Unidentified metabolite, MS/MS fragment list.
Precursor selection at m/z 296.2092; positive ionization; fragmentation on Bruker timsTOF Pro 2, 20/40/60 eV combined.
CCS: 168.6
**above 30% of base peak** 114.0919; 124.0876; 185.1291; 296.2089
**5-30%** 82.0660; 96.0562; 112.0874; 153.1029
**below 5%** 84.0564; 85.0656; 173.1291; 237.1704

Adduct [M+H]+ -> M = 296.2092 - 1.0073 = 295.2019 Da
Of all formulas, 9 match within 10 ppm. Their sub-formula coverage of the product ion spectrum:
C11H26FN5O3 -0.2 ppm, 66%
C12H30N3O3P -1.9 ppm, 46%
C14H25N5O2 +3.7 ppm, 100%
C9H23F2N9 -8.6 ppm, 55%
Formula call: C14H25N5O2 | +3.7 ppm | RDBE 5
Peak-by-peak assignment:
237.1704 C12H21N4O+, loss of C2H5NO
185.1291 C9H17N2O2+, loss of C5H9N3
153.1029 C8H13N2O+, loss of C6H13N3O
124.0876 C6H10N3+, loss of C8H16N2O2
114.0919 C6H12NO+, loss of C8H14N4O
112.0874 C5H10N3+, loss of C9H16N2O2
96.0562 C4H6N3+, loss of C10H20N2O2
84.0564 C3H6N3+, loss of C11H20N2O2
82.0660 C5H8N+, loss of C9H18N4O2
For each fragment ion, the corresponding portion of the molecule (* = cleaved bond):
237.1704 *C1(COC)CCCN1Cc1c(C)nnn1CC
185.1291 *CN1CCCC1(COC)C(=O)NC
153.1029 *CN1CCCC1(C*)C(=O)NC
124.0876 *Cc1c(C)nnn1CC
Solution: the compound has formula C14H25N5O2 and SMILES CCn1nnc(C)c1CN1CCCC1(COC)C(=O)NC.
